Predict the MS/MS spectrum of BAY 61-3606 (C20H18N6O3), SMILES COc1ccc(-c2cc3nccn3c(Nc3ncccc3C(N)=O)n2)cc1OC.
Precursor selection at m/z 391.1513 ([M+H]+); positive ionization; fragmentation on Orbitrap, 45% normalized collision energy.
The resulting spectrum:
Mass:
213.066 228.088 229.097 238.073 271.120 330.099 358.093 374.125
intensity:
0.27 0.25 1.00 0.72 0.30 0.25 0.52 0.75
assignment:
- - - [C12H8N5O+] [C14H15N4O2+] [C18H12N5O2+] [C19H12N5O3+] [C20H16N5O3+]
